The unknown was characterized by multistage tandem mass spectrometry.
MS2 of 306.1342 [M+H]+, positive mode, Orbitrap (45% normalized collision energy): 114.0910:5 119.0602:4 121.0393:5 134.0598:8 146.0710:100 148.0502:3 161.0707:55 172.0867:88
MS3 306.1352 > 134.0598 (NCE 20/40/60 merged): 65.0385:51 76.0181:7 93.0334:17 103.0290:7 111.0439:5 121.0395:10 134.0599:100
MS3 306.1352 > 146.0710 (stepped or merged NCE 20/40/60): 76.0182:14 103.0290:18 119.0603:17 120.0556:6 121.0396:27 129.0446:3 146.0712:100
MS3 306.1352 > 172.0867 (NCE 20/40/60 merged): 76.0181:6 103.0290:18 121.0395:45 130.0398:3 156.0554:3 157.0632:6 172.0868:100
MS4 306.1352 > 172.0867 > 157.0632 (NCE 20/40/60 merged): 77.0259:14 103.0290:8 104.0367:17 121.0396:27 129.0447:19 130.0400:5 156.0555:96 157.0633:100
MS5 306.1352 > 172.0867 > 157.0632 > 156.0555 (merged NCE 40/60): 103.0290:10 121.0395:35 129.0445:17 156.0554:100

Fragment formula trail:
C17H16N5O+ -(C9H8N2O)-> C8H8N3+
C17H16N5O+ -(C7H6N2O)-> C10H10N3+ -(CH3)-> C9H7N3+ -(H)-> C9H6N3+
- Molecular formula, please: C17H15N5O
- Can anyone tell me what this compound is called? 6-[4-(1,3-benzoxazol-2-yl)piperazin-1-yl]pyridine-3-carbonitrile
- Give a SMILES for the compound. N#Cc1ccc(N2CCN(c3nc4ccccc4o3)CC2)nc1
